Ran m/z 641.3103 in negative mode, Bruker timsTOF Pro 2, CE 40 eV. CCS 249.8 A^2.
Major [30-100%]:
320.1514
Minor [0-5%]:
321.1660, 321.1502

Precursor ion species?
[2M-H]-
Identify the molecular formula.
C18H19N5O
What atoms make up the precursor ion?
C36H37N10O2-
Fragment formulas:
320.1514 C18H18N5O-
